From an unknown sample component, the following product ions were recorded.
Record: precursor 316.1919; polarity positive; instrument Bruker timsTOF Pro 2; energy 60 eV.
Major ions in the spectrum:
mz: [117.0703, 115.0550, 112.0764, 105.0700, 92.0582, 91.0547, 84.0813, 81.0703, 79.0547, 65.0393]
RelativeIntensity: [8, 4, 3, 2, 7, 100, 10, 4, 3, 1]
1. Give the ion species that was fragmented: [M+H]+
2. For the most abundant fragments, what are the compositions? 117.0703 C9H9+; 115.0550 C9H7+; 91.0547 C7H7+; 84.0813 C5H10N+; 81.0703 C6H9+
3. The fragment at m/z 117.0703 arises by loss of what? C10H17NO3
4. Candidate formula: C19H25NO3
5. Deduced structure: O=C(O)C1CCCN(C(=O)C2CCC(c3ccccc3)CC2)C1
